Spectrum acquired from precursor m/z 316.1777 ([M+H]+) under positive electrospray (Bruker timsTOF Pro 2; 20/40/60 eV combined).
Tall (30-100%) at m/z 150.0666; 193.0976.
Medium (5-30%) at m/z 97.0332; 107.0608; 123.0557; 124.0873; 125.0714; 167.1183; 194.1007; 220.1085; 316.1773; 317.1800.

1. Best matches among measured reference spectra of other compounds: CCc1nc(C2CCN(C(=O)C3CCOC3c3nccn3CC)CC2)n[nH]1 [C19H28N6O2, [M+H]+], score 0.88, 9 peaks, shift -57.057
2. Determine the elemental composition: C16H21N5O2
3. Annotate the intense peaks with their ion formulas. 220.1085 C11H14N3O2+, 193.0976 C10H13N2O2+, 167.1183 C9H15N2O+, 150.0666 C7H8N3O+, 125.0714 C6H9N2O+, 124.0873 C6H10N3+, 123.0557 C6H7N2O+, 107.0608 C6H7N2+
4. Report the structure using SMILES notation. CCn1ccnc1C1OCCC1C(=O)Nc1cc(C)c(C)nn1
5. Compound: (2R,3R)-N-(5,6-dimethylpyridazin-3-yl)-2-(1-ethyl-1H-imidazol-2-yl)oxolane-3-carboxamide
